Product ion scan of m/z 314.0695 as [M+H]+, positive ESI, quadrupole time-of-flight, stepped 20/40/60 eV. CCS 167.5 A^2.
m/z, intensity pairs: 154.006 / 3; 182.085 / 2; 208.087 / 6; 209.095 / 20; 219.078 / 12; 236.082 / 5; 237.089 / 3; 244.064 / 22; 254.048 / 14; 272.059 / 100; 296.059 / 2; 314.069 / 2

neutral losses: C2H2O (ketene) to 272.059
formula: C16H12ClN3O2
groups: amide; phenol; benzene ring; aryl chloride
smiles: CC(=O)Nc1cc(Cl)ccc1-c1nc2ccccc2nc1O
